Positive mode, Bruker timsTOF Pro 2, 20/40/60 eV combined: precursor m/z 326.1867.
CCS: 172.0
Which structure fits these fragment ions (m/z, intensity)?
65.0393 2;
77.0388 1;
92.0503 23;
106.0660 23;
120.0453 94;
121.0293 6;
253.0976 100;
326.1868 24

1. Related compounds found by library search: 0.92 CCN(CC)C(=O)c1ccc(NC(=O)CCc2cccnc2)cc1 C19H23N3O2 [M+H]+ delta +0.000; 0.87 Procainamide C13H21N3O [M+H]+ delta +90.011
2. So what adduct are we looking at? [M+H]+
3. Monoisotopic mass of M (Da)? 325.1790
4. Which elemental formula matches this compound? C19H23N3O2
5. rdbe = 10
6. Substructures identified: amide, benzene ring, pyridine
7. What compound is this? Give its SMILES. C(CC(=O)Nc1ccc(C(=O)N(CC)CC)cc1)c1ccncc1
